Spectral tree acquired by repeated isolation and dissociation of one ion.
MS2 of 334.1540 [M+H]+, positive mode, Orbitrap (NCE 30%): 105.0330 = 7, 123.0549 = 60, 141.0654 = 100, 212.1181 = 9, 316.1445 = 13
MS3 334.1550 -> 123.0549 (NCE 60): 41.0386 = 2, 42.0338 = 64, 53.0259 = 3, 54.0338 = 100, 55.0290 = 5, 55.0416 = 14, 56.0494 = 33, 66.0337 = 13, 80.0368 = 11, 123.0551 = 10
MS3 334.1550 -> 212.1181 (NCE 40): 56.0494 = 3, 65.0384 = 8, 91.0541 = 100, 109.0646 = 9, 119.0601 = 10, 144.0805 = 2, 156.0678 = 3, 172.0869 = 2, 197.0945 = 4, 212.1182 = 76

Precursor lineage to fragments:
C20H20N3O2+ -(C14H13NO)-> C6H7N2O+
C20H20N3O2+ -(C7H6O2)-> C13H14N3+
Formula: C20H19N3O2. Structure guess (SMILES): Cc1ccc(NC(=O)c2cc(C)n(C)n2)c(C(=O)c2ccccc2)c1.
